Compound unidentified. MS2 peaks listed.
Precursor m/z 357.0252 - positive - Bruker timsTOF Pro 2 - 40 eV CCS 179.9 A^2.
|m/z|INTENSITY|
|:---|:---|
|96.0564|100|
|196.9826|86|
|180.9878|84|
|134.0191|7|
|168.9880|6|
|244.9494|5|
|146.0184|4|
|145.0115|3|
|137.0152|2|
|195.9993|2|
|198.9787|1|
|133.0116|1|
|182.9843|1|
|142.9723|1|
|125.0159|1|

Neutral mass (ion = [M+H]+): 357.0252 - 1.0073 = 356.0179 Da.
167 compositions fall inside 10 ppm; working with C13H13ClN4O2S2 (+3.0 ppm; RDBE 9).
Given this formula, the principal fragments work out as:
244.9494 C9H6ClO2S2+, loss of C4H8N4
180.9878 C9H6ClS+, loss of C4H8N4O2S
168.9880 C8H6ClS+, loss of C5H8N4O2S
146.0184 C9H6S+, loss of C4H8ClN4O2S
96.0564 C4H6N3+, loss of C9H8ClNO2S2
Parts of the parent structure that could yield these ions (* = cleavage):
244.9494 *S(=O)(=O)c1c(C)sc2ccc(Cl)cc12
180.9878 *c1c(C)sc2ccc(Cl)cc12
168.9880 *c1sc2ccc(Cl)cc2c1*
146.0184 *c1ccc2sc(C)c(*)c2c1
Confirmed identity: 5-chloro-2-methyl-N-[1-(1H-1,2,4-triazol-3-yl)ethyl]-1-benzothiophene-3-sulfonamide, C13H13ClN4O2S2, C(C)(NS(=O)(=O)c1c(C)sc2ccc(Cl)cc12)c1nc[nH]n1
